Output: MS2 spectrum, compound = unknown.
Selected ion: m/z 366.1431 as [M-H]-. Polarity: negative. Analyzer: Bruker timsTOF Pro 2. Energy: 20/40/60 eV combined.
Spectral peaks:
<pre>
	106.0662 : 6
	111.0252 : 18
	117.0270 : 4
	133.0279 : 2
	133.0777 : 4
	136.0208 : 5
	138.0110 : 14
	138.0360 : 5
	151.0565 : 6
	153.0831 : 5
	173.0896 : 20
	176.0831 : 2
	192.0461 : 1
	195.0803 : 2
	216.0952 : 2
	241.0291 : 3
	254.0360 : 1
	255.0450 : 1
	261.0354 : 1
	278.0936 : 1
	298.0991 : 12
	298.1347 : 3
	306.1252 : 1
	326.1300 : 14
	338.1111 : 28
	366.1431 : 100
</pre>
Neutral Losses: C2H4 (ethylene) to 338.1111
Formula: C18H20F3N3O2
Smiles: CC(C)Cn1ncc(C(=O)NC2CCOc3ccc(F)cc32)c1C(F)F
